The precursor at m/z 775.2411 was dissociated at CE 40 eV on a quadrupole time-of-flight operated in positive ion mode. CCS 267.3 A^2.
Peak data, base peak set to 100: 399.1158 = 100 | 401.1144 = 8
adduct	[2M+Na]+
formula	C19H21FN2O3S
rdbe	10
